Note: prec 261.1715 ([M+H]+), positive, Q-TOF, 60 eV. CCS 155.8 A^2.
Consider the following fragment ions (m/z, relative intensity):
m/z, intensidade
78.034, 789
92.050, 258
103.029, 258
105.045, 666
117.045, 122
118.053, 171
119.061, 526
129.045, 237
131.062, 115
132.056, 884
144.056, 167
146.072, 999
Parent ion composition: C14H21N4O+
m/z 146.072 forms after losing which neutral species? C6H13NO
Best-fit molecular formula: C14H20N4O
Compound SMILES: CC(CO)N1CCCN(c2cnccc2C#N)CC1
